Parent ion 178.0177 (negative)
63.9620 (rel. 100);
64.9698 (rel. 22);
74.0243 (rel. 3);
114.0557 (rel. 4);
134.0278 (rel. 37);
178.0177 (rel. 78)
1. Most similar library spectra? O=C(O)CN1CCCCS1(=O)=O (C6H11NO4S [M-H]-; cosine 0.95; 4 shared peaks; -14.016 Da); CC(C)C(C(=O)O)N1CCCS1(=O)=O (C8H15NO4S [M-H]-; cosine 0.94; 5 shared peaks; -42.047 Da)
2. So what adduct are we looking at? [M-H]-
3. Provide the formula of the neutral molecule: C5H9NO4S
4. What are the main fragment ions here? 134.0278 C4H8NO2S-; 114.0557 C5H8NO2-; 74.0243 C2H4NO2-; 64.9698 HO2S-; 63.9620 O2S-
5. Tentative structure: O=C(O)CN1CCCS1(=O)=O
6. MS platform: Orbitrap ID-X
7. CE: 20% (normalized)
